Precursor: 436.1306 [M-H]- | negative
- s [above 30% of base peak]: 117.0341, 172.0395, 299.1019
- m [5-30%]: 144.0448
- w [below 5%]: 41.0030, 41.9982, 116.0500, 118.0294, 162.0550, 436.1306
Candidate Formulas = C23H20FN3O5 (-1.9 ppm), C12H22F3N5O9 (+2.1 ppm), C21H20ClN7O2 (+2.7 ppm), C16H20FN9O3S (-3.5 ppm), C20H30Cl2FNO2S (+4.7 ppm); 110 CHNOPSFCl formulas within 5 ppm
Formula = C23H20FN3O5
Precursor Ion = C23H19FN3O5-
Rdbe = 15
Smiles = O=C(Cn1c(=O)n(-c2ccc(F)cc2)c(=O)c2oc3ccccc3c21)NCC1CCCO1
Instrument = Orbitrap ID-X, MSn scans merged into one pseudo-MS2
Collision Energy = NCE 20/30/40/60 merged
